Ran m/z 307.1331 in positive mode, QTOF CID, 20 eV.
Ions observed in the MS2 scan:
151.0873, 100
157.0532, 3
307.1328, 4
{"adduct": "[M+H]+", "neutral_mass": "306.1247", "formula": "C15H19ClN4O", "fragments": "151.0873 C8H11N2O+", "smiles": "Cc1n[nH]c(C(C)C)c1C(=O)NC(C)c1ccc(Cl)cn1"}
